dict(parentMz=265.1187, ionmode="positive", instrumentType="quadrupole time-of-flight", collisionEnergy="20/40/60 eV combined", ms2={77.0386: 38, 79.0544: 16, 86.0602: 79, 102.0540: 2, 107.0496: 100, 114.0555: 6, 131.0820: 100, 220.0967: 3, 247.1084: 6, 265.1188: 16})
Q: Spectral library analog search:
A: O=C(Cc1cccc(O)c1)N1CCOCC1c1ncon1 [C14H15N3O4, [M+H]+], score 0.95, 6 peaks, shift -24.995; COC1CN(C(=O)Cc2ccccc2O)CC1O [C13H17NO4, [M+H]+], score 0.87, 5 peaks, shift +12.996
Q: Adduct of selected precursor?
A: [M+H]+
Q: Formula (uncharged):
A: C13H16N2O4
Q: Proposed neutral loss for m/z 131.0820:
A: C8H6O2
Q: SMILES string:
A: NC(=O)C1CN(C(=O)Cc2ccccc2O)CCO1
